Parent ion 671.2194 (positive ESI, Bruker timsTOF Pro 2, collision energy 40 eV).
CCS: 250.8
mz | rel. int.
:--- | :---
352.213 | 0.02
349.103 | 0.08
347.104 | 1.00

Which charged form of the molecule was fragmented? [2M+Na]+. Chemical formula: C15H20N2O4S.
